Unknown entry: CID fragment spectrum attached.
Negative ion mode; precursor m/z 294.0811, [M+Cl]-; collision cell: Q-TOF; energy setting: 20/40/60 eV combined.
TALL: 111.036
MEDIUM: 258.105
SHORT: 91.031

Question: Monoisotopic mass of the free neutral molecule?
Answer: 259.1121
Question: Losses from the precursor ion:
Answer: ClH (hydrogen chloride) to 258.105
Question: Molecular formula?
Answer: C14H14FN3O
Question: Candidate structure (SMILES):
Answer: CC(NC(=O)Nc1ccncc1F)c1ccccc1
Question: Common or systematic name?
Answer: 3-(3-fluoropyridin-4-yl)-1-[(1R)-1-phenylethyl]urea
